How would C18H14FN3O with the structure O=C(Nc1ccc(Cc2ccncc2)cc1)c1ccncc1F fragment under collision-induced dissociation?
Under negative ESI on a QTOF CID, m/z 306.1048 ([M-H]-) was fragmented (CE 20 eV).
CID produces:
Abundant (above 30% of base peak): 96.0253 [C5H3FN-] 209.0723 [C13H9N2O-] 306.1051 [C18H13FN3O-]
CCS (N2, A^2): 178.8
